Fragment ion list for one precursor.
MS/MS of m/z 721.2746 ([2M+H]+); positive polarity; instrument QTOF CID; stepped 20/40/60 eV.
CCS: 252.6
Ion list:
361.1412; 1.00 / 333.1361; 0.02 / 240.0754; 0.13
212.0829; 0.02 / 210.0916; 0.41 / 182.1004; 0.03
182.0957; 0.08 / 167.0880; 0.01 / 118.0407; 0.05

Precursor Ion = C38H33N12O4+
Formula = C19H16N6O2
Rdbe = 15
Groups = amide, benzene ring, pyrazole
Smiles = Cn1ncc2c(=O)n(Cc3ccc(C(=O)Nc4ccccc4)cc3)nnc21
